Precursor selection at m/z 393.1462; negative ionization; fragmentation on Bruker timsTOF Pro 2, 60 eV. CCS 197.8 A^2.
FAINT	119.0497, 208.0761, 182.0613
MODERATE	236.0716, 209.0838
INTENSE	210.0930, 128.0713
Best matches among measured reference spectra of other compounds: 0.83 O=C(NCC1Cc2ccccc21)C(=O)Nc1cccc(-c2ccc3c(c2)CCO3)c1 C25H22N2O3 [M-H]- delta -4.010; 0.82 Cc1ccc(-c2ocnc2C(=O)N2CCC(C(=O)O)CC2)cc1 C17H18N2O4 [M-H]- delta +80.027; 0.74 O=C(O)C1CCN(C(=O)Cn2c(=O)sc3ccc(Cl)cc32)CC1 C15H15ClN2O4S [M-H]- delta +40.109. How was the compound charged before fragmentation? [M-H]-. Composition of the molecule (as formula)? C22H22N2O5. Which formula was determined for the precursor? C22H21N2O5-. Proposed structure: O=C(Nc1cccc(-c2ccc3c(c2)CCO3)c1)C(=O)N1CCC(C(=O)O)CC1. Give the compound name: 1-({[3-(2,3-dihydro-1-benzofuran-5-yl)phenyl]carbamoyl}carbonyl)piperidine-4-carboxylic acid.
